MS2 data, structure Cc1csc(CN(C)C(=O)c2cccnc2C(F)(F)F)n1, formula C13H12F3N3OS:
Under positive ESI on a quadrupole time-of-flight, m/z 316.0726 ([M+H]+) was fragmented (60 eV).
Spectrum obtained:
strong (>30%): 146.0213 [C6H3F3N+] 96.0248 112.0218 [C5H6NS+] 72.0033
medium (5-30%): 70.9955 85.0112 174.0165 [C7H3F3NO+] 76.0187 [C5H2N+] 68.0499
